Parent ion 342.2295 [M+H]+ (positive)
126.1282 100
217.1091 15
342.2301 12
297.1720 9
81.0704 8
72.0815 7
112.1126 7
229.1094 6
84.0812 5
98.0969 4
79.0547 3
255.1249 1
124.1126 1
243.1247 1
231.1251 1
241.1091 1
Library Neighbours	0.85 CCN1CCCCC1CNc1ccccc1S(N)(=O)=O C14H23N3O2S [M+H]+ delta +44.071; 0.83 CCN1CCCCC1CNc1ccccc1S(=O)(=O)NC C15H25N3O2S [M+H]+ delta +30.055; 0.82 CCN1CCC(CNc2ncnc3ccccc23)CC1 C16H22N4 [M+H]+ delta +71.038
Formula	C19H27N5O
Smiles	CCc1cc(=O)[nH]c(-c2ccc(NCC3CCCCN3CC)nc2)n1
Instrument	Bruker timsTOF Pro 2
Collision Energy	40 eV
Ccs	188.3
